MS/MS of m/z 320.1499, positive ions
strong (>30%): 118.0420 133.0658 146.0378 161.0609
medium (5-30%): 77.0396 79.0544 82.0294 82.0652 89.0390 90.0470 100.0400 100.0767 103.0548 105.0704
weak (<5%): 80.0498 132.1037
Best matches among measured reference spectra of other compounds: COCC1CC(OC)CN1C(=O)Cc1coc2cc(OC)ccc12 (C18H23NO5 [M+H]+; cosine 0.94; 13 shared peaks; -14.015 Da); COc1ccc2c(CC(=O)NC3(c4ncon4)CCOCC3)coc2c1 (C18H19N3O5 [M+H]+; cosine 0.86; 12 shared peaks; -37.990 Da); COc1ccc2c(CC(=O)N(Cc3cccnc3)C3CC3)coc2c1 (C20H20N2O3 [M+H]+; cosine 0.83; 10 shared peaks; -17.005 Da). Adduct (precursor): [M+H]+. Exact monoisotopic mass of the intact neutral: 319.1420. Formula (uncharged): C17H21NO5. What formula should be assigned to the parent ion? C17H22NO5+. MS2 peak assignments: 161.0609 C10H9O2+, 146.0378 C9H6O2+, 133.0658 C9H9O+, 118.0420 C8H6O+, 90.0470 C7H6+. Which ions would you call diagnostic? 77.0396 = phenyl. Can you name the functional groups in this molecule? amide; alcohol; methoxy; benzene ring; pyrrolidine; furan. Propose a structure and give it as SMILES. COc1ccc2c(CC(=O)N3CC(OC)CC3CO)coc2c1. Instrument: Bruker timsTOF Pro 2. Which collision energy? 60 eV. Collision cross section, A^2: 174.3.
